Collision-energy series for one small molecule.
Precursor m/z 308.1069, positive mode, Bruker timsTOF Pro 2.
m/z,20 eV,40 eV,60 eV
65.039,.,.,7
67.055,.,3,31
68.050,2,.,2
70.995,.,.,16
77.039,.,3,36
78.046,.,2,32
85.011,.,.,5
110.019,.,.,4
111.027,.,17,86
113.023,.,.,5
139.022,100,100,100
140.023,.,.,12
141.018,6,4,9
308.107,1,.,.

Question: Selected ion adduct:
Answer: [M+H]+
Question: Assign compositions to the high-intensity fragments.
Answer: 139.022 C7H7OS+, 111.027 C6H7S+
Question: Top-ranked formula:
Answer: C14H17N3O3S
Question: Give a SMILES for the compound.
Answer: Cc1noc(C2CC(O)CN2C(=O)c2cc(C)sc2C)n1
